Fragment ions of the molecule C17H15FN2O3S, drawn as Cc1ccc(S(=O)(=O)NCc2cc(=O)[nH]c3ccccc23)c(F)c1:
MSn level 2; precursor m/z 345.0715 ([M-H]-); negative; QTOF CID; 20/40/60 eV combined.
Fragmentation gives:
345.0712	999
109.0460	212
325.0645	196
144.0456	191
155.0173	187
169.0407	179
116.0505	82
188.0190	77
173.0076	63
89.0396	56
261.1029	46
168.0129	32
154.0097	21
Collision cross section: 175.4
